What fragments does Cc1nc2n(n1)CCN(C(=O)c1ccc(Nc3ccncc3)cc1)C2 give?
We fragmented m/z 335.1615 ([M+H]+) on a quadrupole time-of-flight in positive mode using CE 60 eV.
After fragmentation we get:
m/z: 170.0850; 169.0772; 197.0721; 168.0694; 115.0554; 142.0664; 226.0986; 196.0876; 141.0579; 167.0613
intensity: 100; 73; 38; 37; 15; 10; 10; 3; 2; 2
label: C11H10N2+; C11H9N2+; C12H9N2O+; C11H8N2+; -; C10H8N+; C13H12N3O+; C12H10N3+; C10H7N+; C11H7N2+
Collision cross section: 194.6
